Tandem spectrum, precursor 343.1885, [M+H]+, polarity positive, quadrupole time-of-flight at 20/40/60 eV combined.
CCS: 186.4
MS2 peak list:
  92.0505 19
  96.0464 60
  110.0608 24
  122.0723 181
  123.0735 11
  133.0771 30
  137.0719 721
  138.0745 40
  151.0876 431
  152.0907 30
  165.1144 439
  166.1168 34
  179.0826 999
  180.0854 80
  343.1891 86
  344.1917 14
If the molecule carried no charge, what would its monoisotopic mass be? 342.1804
Main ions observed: 179.0826 C9H11N2O2+; 165.1144 C8H13N4+; 151.0876 C8H11N2O+; 137.0719 C7H9N2O+; 122.0723 C6H8N3+
The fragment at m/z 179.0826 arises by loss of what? C8H12N4
Neutral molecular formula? C17H22N6O2
Resolved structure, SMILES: Cc1nc(C)c(CCC(=O)N2CCN(c3ncccn3)CC2)c(=O)[nH]1
Identified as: 2,6-dimethyl-5-{3-oxo-3-[4-(pyrimidin-2-yl)piperazin-1-yl]propyl}-3,4-dihydropyrimidin-4-one
